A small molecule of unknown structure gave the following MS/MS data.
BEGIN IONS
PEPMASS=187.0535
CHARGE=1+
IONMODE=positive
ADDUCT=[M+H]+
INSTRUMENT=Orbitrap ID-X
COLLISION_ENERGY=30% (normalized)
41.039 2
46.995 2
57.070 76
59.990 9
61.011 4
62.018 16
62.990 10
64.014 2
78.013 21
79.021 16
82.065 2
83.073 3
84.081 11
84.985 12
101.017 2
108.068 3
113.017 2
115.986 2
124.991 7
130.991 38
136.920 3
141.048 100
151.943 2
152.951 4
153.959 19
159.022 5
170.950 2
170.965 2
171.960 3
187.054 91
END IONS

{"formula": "C7H10N2O2S", "smiles": "c1(C(C)(C)C)nnc(C(=O)O)s1"}
